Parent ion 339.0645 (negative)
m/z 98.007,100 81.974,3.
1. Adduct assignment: [M-H]-
2. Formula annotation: C15H17FN2O2S2
3. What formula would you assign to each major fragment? 98.007 C4H4NS-, 81.974 C3NS-
4. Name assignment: N-[cyclopropyl(5-methyl-1,3-thiazol-2-yl)methyl]-2-fluoro-6-methylbenzene-1-sulfonamide
5. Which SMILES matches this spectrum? Cc1cnc(C(NS(=O)(=O)c2c(C)cccc2F)C2CC2)s1
6. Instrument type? Bruker timsTOF Pro 2
7. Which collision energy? 40 eV
8. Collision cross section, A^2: 173.2
